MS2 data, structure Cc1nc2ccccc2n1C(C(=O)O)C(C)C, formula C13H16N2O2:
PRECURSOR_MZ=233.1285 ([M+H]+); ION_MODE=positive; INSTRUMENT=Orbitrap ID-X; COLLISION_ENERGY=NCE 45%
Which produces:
55.0540 3
59.0488 6
92.0491 6
133.0756 100
233.1281 3
